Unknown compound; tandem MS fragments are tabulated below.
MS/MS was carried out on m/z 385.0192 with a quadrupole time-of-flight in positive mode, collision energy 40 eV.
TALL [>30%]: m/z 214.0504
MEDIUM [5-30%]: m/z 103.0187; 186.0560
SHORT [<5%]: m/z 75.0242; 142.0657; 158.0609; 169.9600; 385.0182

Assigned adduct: [M+H]+. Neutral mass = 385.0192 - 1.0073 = 384.0119 Da.
Elemental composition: C18H13BrN2O3, +2.5 ppm, RDBE 13.
Main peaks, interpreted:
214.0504 C12H8NO3+, loss of C6H6BrN
186.0560 C11H8NO2+, loss of C7H6BrNO
158.0609 C10H8NO+, loss of C8H6BrNO2
103.0187 C7H3O+, loss of C11H11BrN2O2
Substructure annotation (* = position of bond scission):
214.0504 *C(=O)c1ccc2c(c1)C(=O)N(CC=C)C2=O
186.0560 *c1ccc2c(c1)C(=O)N(CC=C)C2=O
The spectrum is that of N-(4-bromophenyl)-1,3-dioxo-2-(prop-2-en-1-yl)-2,3-dihydro-1H-isoindole-5-carboxamide, C18H13BrN2O3, SMILES C=CCN1C(=O)c2ccc(C(=O)Nc3ccc(Br)cc3)cc2C1=O.
